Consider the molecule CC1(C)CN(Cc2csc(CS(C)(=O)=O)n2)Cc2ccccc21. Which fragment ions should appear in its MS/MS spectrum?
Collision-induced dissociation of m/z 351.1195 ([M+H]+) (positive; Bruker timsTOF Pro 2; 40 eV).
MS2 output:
| m/z | rel. int. |
|---|---|
| 160.112 | 100 |
| 111.014 | 72 |
| 272.135 | 62 |
| 189.999 | 34 |
| 174.128 | 31 |
| 113.030 | 21 |
| 110.006 | 10 |
| 126.001 | 5 |
CCS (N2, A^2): 177.6
